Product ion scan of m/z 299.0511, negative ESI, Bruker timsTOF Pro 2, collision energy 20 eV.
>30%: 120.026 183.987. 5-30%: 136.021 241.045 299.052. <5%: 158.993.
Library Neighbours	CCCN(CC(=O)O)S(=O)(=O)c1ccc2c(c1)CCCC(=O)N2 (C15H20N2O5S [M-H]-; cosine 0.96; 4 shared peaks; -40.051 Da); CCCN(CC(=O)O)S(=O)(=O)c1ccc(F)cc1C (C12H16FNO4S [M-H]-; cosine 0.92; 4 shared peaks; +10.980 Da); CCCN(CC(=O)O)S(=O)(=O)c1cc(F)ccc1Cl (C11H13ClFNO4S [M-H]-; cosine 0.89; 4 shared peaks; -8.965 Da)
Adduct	[M-H]-
Neutral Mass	300.0580
Candidate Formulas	C12H13FN2O4S (+1.2 ppm), C13H9FN6S (-3.2 ppm), C14H15Cl2FN2 (-4.2 ppm), C13H14FO5P (+7.0 ppm), C12H8N6O4 (-7.8 ppm); 62 CHNOPSFCl formulas within 10 ppm
Formula	C12H13FN2O4S
Smiles	CCCN(CC(=O)O)S(=O)(=O)c1ccc(F)cc1C#N
